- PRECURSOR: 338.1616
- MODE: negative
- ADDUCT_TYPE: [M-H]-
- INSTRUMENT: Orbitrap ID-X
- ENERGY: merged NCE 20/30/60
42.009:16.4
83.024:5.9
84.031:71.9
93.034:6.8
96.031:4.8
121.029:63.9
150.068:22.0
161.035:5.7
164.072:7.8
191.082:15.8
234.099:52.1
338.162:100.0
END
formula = C18H21N5O2
smiles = CCOc1cccc(CNc2nn[nH]n2)c1OCc1ccc(C)cc1
